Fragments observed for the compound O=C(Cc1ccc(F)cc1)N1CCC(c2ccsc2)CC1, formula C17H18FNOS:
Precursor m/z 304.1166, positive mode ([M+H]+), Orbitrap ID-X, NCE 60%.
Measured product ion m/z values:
strong (>30%): 56.049 [C3H6N+] 84.080 [C5H10N+] 109.045 [C7H6F+] 168.084 [C9H14NS+]
medium (5-30%): 55.054 [C4H7+] 82.065 [C5H8N+]
weak (<5%): 42.034 [C2H4N+] 97.010 [C5H5S+]
